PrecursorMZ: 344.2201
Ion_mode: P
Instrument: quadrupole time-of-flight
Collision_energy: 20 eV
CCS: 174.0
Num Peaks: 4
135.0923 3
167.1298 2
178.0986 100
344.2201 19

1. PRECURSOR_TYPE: [M+H]+
2. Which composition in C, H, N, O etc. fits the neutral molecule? C17H25N7O
3. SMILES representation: CN(C)c1cccc(CNC(=O)N2CCC(Cn3cncn3)CC2)n1
